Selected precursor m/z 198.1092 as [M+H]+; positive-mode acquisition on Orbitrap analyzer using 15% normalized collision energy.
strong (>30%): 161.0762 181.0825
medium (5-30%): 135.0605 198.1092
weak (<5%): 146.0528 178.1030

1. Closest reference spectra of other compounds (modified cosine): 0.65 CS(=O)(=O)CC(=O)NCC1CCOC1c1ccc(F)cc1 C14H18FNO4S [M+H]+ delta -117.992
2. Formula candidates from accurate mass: C11H13F2N (+1.6 ppm), C6H11N7O (-3.0 ppm), C8H14F3NO (-4.2 ppm); 4 CHNOPSFCl formulas within 5 ppm
3. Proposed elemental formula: C11H13F2N
4. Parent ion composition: C11H14F2N+
5. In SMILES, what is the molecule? NCC(=CF)CCc1ccc(F)cc1
6. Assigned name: Mofegiline
